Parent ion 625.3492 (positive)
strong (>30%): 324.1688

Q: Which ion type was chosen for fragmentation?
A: [2M+Na]+
Q: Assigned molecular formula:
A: C17H23N3O2
Q: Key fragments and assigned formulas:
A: 324.1688 C17H23N3NaO2+
Q: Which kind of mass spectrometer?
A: Bruker timsTOF Pro 2
Q: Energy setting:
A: 40 eV
Q: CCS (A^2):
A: 254.9
